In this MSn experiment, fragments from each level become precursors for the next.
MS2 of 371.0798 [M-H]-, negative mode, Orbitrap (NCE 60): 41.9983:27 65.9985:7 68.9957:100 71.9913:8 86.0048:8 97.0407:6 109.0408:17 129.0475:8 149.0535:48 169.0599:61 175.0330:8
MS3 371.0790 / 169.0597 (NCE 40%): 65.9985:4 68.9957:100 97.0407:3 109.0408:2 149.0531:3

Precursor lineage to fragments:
C15H14F3N4O2S-, minus C10H6N2OS gives C5H8F3N2O-
{"formula": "C15H15F3N4O2S", "smiles": "CC(NC(=O)Nc1csnc1-c1ccccc1)C(=O)NCC(F)(F)F"}
